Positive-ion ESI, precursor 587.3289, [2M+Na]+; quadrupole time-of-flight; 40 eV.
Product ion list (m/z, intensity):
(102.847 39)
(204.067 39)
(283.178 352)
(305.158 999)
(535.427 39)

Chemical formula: C13H22N4O3
Structural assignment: Cc1n[nH]c(CC(=O)NCC(CC(=O)O)CC(C)C)n1
